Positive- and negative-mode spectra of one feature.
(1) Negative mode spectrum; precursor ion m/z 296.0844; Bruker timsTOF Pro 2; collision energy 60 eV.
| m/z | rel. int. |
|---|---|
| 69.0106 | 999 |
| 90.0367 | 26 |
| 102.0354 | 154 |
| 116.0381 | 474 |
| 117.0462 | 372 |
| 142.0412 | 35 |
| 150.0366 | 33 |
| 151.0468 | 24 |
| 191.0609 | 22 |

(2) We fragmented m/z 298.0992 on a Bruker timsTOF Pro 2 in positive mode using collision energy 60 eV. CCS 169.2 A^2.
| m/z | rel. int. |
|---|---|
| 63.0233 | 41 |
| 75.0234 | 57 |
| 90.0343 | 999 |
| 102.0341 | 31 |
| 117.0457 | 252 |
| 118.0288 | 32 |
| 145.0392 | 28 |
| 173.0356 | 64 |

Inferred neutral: 297.0917 from 296.0844 as [M-H]-; 297.0919 from 298.0992 as [M+H]+
FORMULA	C16H12FN3O2
FRAGMENTS	from the [M-H]- precursor, 142.0412 C8H4N3-, 117.0462 C7H5N2-, 116.0381 C7H4N2-, 102.0354 C7H4N-, 69.0106 C2HN2O-
SMILES	Cc1ccc(F)cc1NC(=O)c1cccc(-c2ncon2)c1
